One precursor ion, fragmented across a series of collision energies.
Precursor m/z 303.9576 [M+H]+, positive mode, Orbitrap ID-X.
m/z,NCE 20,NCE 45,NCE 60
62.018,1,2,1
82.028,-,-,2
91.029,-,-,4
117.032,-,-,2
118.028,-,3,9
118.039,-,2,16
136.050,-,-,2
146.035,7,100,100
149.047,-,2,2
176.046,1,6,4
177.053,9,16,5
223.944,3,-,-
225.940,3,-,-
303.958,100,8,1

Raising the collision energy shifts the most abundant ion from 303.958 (C8H7IN3O2+) to 146.035 (C7H4N3O+).
FORMULA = C8H6IN3O2
SMILES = COC(=O)c1cnc2n[nH]c(I)c2c1
NAME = METHYL 3-IODO-1H-PYRAZOLO[3,4-B]PYRIDINE-5-CARBOXYLATE
